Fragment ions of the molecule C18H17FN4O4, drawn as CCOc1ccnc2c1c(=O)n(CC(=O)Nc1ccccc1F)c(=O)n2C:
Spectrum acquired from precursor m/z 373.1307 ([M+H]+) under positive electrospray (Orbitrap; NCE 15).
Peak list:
mz,intensity,formula
222.0874,23,C10H12N3O3+
234.0875,12,C11H12N3O3+
252.0978,13,
262.0822,100,C12H12N3O4+
345.0992,5,C16H14FN4O4+
373.1302,7,C18H18FN4O4+
